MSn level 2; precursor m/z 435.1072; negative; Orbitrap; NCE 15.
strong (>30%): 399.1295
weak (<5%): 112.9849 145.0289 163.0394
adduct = [M+Cl]-
neutral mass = 400.1369
candidate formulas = C11H24N6O8S (+0.4 ppm), C14H21ClN8O4 (+0.9 ppm), C18H24O10 (+2.1 ppm), C13H25ClN4O8 (+4.3 ppm), C12H25N4O9P (+4.7 ppm); 75 CHNOPSFCl formulas within 5 ppm
formula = C18H24O10
fragments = 399.1295 C18H23O10-
class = Lipids and lipid-like molecules > Glycerolipids
smiles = OC1C(OCC(CO)OC(=O)C=Cc2ccc(O)cc2)OC(CO)C(O)C1O
name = Regaloside H
